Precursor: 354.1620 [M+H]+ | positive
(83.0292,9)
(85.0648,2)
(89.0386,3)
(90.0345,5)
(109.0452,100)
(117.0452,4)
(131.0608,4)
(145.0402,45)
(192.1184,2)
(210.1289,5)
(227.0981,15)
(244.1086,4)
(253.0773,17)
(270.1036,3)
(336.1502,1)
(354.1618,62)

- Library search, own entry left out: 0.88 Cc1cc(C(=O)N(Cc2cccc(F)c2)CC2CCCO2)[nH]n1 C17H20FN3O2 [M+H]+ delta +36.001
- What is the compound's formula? C20H20FN3O2
- Signature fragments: 109.0452 = fluorobenzyl
- Groups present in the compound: amide, benzene ring, pyrazole, aryl fluoride
- Inferred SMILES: c1ccc2c(C(=O)N(Cc3cccc(F)c3)CC3CCCO3)n[nH]c2c1
- Name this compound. N-[(3-fluorophenyl)methyl]-N-[(oxolan-2-yl)methyl]-1H-indazole-3-carboxamide
- MS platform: Bruker timsTOF Pro 2
- Energy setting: stepped 20/40/60 eV
- CCS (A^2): 183.2
